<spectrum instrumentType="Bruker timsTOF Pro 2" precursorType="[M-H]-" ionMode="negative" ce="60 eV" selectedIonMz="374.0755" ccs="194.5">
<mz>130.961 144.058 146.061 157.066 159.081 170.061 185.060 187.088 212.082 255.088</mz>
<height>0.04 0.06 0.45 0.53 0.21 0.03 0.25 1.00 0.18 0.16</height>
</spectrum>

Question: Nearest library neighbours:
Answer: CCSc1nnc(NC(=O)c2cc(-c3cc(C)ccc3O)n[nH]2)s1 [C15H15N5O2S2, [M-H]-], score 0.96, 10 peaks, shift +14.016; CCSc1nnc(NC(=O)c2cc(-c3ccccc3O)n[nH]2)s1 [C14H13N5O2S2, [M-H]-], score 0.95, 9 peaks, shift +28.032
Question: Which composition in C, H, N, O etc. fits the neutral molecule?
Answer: C16H17N5O2S2
Question: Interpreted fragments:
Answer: 212.082 C12H10N3O-; 187.088 C11H11N2O-; 170.061 C11H8NO-
Question: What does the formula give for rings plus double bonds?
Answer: 11
Question: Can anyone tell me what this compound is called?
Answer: N-[5-(ethylsulfanyl)-1,3,4-thiadiazol-2-yl]-3-(2-hydroxy-3,4-dimethylphenyl)-1H-pyrazole-5-carboxamide
Question: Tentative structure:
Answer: CCSc1nnc(NC(=O)c2cc(-c3ccc(C)c(C)c3O)n[nH]2)s1
